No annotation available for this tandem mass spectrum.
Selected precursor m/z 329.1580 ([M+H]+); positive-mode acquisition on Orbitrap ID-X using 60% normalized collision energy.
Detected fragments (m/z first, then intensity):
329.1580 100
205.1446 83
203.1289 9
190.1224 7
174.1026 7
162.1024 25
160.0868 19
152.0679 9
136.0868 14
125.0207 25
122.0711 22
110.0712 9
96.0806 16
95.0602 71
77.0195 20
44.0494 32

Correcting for [M+H]+, the parent compound comes out at 329.1580 - 1.0073 = 328.1507 Da.
Q: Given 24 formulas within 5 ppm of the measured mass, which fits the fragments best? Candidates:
C13H16N10O -0.4 ppm, 95%
C15H19F3N4O -1.1 ppm, 100%
C12H20N6O5 +3.7 ppm, 95%
Note: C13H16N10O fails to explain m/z 77.0195, but C15H19F3N4O accounts for it as C3H3F2+.
C15H19F3N4O (-1.1 ppm, RDBE 7) gives the best fit to the product ions.
With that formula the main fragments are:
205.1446 C11H17N4+, loss of C4H3F3O
162.1024 C9H12N3+, loss of C6H8F3NO
125.0207 C4H4F3O+, loss of C11H16N4
122.0711 C6H8N3+, loss of C9H12F3NO
95.0602 C5H7N2+, loss of C10H13F3N2O
77.0195 C3H3F2+, loss of C12H17FN4O
44.0494 C2H6N+, loss of C13H14F3N3O
Here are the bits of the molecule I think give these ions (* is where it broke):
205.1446 *N1CC2CN(c3cc(C)ncn3)CC2C1
162.1024 *C1CN(c2cc(C)ncn2)CC1*
125.0207 *C(=O)CCC(F)(F)F
95.0602 *c1cc(C)ncn1
Assigned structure Cc1cc(N2CC3CN(C(=O)CCC(F)(F)F)CC3C2)ncn1; molecular formula C15H19F3N4O.
